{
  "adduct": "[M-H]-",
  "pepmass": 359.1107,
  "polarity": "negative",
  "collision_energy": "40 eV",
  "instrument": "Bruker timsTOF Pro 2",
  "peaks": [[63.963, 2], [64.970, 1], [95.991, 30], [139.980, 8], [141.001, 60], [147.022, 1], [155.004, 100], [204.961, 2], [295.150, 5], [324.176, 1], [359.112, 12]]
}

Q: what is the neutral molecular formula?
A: C15H24N2O4S2
Q: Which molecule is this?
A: methyl 5-[(1-tert-butylpiperidin-4-yl)sulfamoyl]thiophene-2-carboxylate
Q: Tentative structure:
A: COC(=O)c1ccc(S(=O)(=O)NC2CCN(C(C)(C)C)CC2)s1
